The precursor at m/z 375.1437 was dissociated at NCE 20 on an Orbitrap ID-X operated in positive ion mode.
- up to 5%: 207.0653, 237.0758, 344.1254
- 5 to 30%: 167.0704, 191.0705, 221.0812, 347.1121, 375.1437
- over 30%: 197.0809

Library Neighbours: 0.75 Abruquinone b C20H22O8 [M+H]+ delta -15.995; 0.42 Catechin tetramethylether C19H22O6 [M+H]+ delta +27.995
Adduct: [M+H]+
Formula: C20H22O7
Fragments: 347.1121 C18H19O7+, 221.0812 C12H13O4+, 197.0809 C10H13O4+, 191.0705 C11H11O3+, 167.0704 C9H11O3+
Rdbe: 10
Class: Furanoisoflavonoids
Groups: methoxy, benzene ring
Smiles: COc1cc2c(cc1OC)C1Oc3c(cc(OC)c(OC)c3OC)C1CO2
Name: 2,3,8,9,10-pentamethoxy-6a,11a-dihydro-6H-[1]benzofuro[3,2-c]chromene
